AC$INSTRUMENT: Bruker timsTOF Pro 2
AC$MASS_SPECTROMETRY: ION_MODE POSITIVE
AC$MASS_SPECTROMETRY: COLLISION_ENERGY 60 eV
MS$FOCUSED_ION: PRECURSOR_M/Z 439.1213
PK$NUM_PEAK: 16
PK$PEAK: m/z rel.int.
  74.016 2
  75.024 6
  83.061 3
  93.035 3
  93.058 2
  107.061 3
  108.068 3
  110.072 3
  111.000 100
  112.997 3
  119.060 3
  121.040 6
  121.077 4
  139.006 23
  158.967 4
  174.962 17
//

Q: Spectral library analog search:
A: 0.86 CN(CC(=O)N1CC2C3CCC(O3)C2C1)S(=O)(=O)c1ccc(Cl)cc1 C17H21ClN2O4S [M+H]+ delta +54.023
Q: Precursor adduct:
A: [M+H]+
Q: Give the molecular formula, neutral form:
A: C19H23ClN4O4S
Q: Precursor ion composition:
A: C19H24ClN4O4S+
Q: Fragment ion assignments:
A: 174.962 C6H4ClO2S+, 111.000 C6H4Cl+, 75.024 C6H3+
Q: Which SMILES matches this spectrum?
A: COCCN(C(=O)N1CCN(S(=O)(=O)c2ccccc2Cl)CC1)c1ccncc1
Q: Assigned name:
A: 4-(2-chlorobenzenesulfonyl)-N-(2-methoxyethyl)-N-(pyridin-4-yl)piperazine-1-carboxamide
